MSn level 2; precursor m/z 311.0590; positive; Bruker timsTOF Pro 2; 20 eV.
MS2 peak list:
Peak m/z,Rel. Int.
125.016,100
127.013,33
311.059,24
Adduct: [M+H]+
Formula: C17H11ClN2O2
Diagnostic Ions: 125.016 = chlorobenzyl
Rdbe: 13
Smiles: O=c1c2oc3ccccc3c2ncn1Cc1ccc(Cl)cc1
